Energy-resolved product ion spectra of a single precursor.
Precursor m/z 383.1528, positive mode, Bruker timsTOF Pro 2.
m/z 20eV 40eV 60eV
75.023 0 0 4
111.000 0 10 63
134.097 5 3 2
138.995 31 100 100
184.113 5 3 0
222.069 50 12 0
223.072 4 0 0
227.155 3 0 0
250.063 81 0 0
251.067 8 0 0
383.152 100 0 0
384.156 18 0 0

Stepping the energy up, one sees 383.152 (C22H24ClN2O2+) lose its lead to 138.995 (C7H4ClO+).
Which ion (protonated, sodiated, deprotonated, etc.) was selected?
[M+H]+
Annotate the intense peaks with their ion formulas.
250.063 C13H13ClNO2+; 222.069 C12H13ClNO+; 138.995 C7H4ClO+; 111.000 C6H4Cl+
Anyone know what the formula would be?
C22H23ClN2O2
Proposed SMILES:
O=C(Nc1ccc2c(c1)CCC2)C1CCN(C(=O)c2ccc(Cl)cc2)CC1
